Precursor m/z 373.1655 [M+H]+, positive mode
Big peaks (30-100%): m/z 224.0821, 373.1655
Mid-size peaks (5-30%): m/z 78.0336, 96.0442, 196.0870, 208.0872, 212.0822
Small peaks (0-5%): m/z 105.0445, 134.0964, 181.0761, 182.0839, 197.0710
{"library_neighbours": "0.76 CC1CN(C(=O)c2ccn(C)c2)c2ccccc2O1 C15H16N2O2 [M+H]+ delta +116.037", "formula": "C22H20N4O2", "smiles": "Cc1cccc(NC(=O)Cn2c(=O)n(-c3ccccc3)c3ncccc32)c1C", "instrument": "Orbitrap ID-X", "collision_energy": "merged NCE 20/45/60"}
